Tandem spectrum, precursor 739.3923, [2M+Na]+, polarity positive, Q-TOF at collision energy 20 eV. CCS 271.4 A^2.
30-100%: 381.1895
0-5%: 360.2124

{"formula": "C19H26N4O3", "precursor_ion": "C38H52N8NaO6+", "fragments": "381.1895 C19H26N4NaO3+"}
